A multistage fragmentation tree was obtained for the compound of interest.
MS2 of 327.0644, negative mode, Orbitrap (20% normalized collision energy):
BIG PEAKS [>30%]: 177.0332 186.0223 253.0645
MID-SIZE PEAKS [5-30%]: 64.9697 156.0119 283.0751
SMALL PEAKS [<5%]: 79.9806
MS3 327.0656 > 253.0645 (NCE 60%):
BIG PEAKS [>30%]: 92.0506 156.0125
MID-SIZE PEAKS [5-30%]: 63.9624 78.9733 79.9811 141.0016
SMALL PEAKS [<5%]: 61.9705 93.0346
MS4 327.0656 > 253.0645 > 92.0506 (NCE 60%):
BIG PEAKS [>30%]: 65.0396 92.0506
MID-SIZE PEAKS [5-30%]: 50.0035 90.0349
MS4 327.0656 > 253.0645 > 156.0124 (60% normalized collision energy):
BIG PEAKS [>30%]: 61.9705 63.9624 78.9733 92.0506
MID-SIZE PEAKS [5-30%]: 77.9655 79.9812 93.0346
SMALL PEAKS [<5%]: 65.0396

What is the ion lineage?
C13H15N2O6S- -(C2H2O3)-> C11H13N2O3S- -(C5H7NO)-> C6H6NO2S-
- Note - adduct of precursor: [M-H]-
- what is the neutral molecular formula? C13H16N2O6S
- Structure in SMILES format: COc1ccc(S(=O)(=O)NC2CC(=O)N(C)C2)cc1C(=O)O
- Annotated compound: 2-methoxy-5-[(1-methyl-5-oxopyrrolidin-3-yl)sulfamoyl]benzoic acid
